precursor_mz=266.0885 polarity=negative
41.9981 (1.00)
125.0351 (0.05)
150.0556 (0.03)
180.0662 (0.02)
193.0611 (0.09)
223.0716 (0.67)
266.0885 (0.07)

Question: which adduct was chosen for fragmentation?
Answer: [M-H]-
Question: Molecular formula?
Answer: C10H13N5O4
Question: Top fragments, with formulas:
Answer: 223.0716 C10H11N2O4-, 193.0611 C9H9N2O3-, 125.0351 C5H5N2O2-, 41.9981 CNO-
Question: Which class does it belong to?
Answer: Pyrimidine 2,3-dideoxyribonucleosides
Question: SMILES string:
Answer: Cc1cn(C2CC(N=[N+]=[N-])C(CO)O2)c(=O)[nH]c1=O
Question: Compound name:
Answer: zidovudine [azt]
Question: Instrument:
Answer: Orbitrap ID-X
Question: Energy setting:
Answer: 20% (normalized)
